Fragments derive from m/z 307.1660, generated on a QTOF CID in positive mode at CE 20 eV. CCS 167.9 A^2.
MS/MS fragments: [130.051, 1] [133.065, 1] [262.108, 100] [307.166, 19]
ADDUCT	[M+H]+
NEUTRAL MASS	306.1580
FORMULA	C16H22N2O4
FRAGMENTS	262.108 C14H16NO4+
NEUTRAL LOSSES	C2H7N (dimethylamine or ethylamine) to 262.108
SMILES	CN(C)CCN(CC(=O)O)C(=O)C1CCOc2ccccc21
